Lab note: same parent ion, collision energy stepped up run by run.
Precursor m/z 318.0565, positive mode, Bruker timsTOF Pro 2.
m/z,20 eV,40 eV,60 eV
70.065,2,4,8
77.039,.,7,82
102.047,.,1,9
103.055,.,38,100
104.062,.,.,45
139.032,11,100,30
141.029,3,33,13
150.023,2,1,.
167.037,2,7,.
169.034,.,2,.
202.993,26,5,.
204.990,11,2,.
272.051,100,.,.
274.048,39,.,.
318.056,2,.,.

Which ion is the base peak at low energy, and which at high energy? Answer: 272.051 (C12H15ClNO2S+) and 103.055 (C8H7+), respectively.
Which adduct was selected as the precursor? [M+H]+. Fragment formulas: 272.051 C12H15ClNO2S+; 202.993 C8H8ClO2S+; 139.032 C8H8Cl+; 104.062 C8H8+; 103.055 C8H7+; 77.039 C6H5+. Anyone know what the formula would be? C13H16ClNO4S. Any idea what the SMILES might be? Cc1cc(S(=O)(=O)N2CCCC2C(=O)O)c(C)cc1Cl.
